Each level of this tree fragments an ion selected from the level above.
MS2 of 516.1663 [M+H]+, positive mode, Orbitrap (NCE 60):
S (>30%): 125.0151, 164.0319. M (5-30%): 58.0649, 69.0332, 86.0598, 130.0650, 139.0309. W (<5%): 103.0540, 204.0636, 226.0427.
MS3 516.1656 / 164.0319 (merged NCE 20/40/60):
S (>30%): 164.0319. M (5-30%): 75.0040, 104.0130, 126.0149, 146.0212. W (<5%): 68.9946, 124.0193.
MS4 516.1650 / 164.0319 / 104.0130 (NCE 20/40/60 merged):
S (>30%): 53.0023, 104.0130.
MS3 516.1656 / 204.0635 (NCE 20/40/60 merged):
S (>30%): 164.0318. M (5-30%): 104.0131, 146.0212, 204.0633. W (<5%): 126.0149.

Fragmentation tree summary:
C27H26ClF3N3O2+, minus C21H21ClN2O gives C6H5F3NO+, minus F3H3 gives C6H2NO+
C27H26ClF3N3O2+, minus C18H17ClN2O gives C9H9F3NO+
formula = C27H25ClF3N3O2
class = Phenylpropanoids and polyketides > Stilbenes
smiles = CC(NC(=O)C(C)(C)Oc1ccc(C(F)(F)F)cn1)C(Cc1ccc(Cl)cc1)c1cccc(C#N)c1
